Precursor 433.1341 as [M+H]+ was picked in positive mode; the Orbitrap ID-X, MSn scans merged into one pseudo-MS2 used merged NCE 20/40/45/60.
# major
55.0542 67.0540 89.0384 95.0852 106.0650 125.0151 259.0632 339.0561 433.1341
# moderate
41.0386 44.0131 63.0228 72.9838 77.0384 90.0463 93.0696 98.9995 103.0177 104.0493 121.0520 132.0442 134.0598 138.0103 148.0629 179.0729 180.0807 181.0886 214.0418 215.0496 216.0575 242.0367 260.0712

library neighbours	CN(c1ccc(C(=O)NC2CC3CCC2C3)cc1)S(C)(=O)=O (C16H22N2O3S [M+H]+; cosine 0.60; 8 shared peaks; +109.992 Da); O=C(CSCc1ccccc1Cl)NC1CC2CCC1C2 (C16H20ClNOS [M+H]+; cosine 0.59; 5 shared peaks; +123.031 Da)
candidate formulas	C22H25ClN2O3S (-1.4 ppm), C15H24F4N4O2S2 (-2.0 ppm), C16H25F4N2O3PS (+2.0 ppm), C22H23Cl2FN4 (-3.6 ppm), C22H22ClFN2O4 (+3.7 ppm); 122 CHNOPSFCl formulas within 5 ppm
formula	C22H25ClN2O3S
diagnostic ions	125.0151 = chlorobenzyl
name	N-bicyclo[2.2.1]hept-2-yl-4-[(2-chlorobenzyl)(methylsulfonyl)amino]benzamide
smiles	C(=O)(NC1CC2CCC1C2)c1ccc(N(Cc2ccccc2Cl)S(C)(=O)=O)cc1
